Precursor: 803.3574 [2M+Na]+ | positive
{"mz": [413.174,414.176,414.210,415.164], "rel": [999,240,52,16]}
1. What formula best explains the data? C18H26N6O2S
2. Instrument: Bruker timsTOF Pro 2
3. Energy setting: 40 eV
4. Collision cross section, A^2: 281.1
